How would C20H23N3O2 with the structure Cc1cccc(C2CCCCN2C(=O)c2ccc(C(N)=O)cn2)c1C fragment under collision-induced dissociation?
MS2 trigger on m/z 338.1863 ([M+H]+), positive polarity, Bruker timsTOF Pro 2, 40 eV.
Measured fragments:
78.034 <17>
91.055 <9>
105.070 <4>
117.071 <4>
119.086 <83>
121.041 <100>
129.070 <4>
130.078 <5>
131.087 <21>
143.086 <14>
144.092 <8>
145.102 <33>
149.036 <37>
158.110 <36>
173.134 <49>
178.062 <11>
Ion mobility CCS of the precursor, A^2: 179.4
